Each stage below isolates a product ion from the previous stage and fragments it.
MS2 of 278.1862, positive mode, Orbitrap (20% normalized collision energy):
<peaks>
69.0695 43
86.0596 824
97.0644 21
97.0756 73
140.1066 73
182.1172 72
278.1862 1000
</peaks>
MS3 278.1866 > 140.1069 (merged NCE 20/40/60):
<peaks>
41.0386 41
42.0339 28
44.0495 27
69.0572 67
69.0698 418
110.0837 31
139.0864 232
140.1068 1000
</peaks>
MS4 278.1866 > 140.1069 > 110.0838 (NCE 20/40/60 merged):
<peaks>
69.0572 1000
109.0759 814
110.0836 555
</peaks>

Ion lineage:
C15H24N3O2+ -(C7H10N2O)-> C8H14NO+
1. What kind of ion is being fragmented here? [M+H]+
2. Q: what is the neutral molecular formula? C15H23N3O2
3. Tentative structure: Cc1n[nH]c(C)c1C1COCCN1C(=O)C1CCCC1
